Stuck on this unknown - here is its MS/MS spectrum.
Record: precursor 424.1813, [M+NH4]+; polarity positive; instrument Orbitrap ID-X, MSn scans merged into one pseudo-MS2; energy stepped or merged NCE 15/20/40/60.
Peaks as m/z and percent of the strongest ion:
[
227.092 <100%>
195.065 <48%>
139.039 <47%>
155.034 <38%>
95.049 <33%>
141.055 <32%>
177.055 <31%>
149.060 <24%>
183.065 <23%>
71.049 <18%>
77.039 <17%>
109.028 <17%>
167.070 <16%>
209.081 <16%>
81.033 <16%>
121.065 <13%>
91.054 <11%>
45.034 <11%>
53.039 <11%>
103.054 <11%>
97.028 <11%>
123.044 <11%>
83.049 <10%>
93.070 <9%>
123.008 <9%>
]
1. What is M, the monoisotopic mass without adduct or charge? 406.1475
2. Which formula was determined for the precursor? C17H30NO11+
3. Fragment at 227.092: C11H15O5+
4. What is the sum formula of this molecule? C17H26O11
5. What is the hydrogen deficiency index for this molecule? 5
6. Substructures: ester, alcohol, methoxy, glycoside
7. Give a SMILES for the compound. COC(=O)C1=COC(OC2OC(CO)C(O)C(O)C2O)C2C(C)OC(O)CC12
8. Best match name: Morroniside
9. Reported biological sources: Lonicera tatarica, Lonicera japonica and 6 more
